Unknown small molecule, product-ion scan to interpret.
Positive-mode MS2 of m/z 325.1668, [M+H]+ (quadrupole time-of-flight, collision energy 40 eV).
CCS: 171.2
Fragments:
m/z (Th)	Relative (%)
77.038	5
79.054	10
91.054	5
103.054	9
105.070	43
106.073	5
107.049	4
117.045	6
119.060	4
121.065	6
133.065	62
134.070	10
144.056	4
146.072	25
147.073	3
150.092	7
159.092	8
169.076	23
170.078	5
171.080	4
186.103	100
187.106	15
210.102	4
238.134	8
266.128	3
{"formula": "C18H20N4O2", "name": "N-({5-[1-(3-cyano-6-methylpyridin-2-yl)pyrrolidin-2-yl]furan-2-yl}methyl)acetamide", "smiles": "CC(=O)NCc1ccc(C2CCCN2c2nc(C)ccc2C#N)o1"}
